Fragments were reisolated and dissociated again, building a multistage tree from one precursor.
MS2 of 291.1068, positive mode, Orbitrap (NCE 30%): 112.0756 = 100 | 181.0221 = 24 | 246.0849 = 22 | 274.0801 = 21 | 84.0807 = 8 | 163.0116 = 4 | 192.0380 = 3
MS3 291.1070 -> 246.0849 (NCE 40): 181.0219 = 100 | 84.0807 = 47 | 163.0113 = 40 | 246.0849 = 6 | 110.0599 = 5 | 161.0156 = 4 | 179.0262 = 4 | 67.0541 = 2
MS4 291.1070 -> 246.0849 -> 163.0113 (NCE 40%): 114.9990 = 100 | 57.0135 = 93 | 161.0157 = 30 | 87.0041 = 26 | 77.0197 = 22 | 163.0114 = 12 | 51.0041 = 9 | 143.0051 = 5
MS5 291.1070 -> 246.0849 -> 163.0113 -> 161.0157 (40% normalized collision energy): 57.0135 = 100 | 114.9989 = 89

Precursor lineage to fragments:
C11H14F3N4O2+ -(CH3NO)-> C10H11F3N3O+ -(C5H9N)-> C5H2F3N2O+
Note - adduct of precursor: [M+H]+
What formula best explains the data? C11H13F3N4O2
Candidate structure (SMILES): c1(C(=O)N2CCCC(C(N)=O)C2)cc(C(F)(F)F)[nH]n1
